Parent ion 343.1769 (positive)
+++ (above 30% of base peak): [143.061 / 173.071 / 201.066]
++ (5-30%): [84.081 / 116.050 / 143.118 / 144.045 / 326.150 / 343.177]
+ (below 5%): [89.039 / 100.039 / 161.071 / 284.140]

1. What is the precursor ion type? [M+H]+
2. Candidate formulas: C11H22N10OS (-0.7 ppm), C18H22N4O3 (+1.3 ppm), C18H30O2S2 (+2.6 ppm), C18H25ClF2N2 (+6.4 ppm), C15H32Cl2N2S (+9.6 ppm); 49 CHNOPSFCl formulas within 10 ppm
3. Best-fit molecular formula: C18H22N4O3
4. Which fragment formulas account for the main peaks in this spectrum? 201.066 C11H9N2O2+; 173.071 C10H9N2O+; 143.061 C9H7N2+
5. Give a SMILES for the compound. Cc1cccc2c(=O)n(CC(=O)N3CCCCC3CC(N)=O)cnc12
6. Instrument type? Bruker timsTOF Pro 2
7. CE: 20/40/60 eV combined
8. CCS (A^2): 182.1
